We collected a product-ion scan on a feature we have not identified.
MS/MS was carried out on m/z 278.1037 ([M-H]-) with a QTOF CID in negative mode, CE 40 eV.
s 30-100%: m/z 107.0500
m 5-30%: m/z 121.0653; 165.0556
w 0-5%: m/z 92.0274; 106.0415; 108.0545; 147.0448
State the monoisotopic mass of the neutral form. 279.1107. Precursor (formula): C14H16NO5-. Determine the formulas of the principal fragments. 121.0653 C8H9O-; 107.0500 C7H7O-. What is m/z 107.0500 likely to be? C7H7O-. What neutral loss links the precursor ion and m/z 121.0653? C6H7NO4. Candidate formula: C14H17NO5. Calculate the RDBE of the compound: 7. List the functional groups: carboxylic acid, amide, benzene ring, morpholine. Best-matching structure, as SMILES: Cc1cccc(OCC(=O)N2CCOCC2C(=O)O)c1.
